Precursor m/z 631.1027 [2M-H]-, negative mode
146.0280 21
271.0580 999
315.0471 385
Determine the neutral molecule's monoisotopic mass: 316.0551. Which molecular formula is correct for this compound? C12H16N2O4S2. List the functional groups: carboxylic acid, sulfonamide, piperidine, thiazole. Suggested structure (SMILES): O=C(O)C1CCCN(S(=O)(=O)c2cnc(C3CC3)s2)C1. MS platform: Bruker timsTOF Pro 2. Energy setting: 40 eV. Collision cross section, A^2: 240.1.
